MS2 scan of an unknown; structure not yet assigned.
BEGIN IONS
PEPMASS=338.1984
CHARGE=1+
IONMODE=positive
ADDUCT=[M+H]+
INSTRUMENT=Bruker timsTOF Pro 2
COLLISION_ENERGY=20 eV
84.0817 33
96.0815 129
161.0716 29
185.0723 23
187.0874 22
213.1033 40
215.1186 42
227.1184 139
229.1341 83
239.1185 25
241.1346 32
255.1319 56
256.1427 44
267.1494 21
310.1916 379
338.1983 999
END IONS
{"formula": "C19H23N5O", "smiles": "O=C(c1cn(CC2CC2)nn1)N1CC2CCCN2Cc2ccccc21"}
